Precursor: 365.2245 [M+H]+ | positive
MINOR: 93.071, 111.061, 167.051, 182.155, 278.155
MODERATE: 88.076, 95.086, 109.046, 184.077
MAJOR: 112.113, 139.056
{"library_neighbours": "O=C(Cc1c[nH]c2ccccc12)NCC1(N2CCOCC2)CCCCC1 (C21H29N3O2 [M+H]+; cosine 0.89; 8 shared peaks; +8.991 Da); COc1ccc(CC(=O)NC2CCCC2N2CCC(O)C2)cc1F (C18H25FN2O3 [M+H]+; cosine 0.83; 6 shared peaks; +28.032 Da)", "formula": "C20H29FN2O3", "rdbe": "7", "groups": "amide; methoxy; tertiary amine; benzene ring; morpholine; aryl fluoride", "smiles": "COc1ccc(F)cc1CC(=O)NC(C)C1(N2CCOCC2)CCCC1", "instrument": "Bruker timsTOF Pro 2", "collision_energy": "40 eV", "ccs": "182.0"}
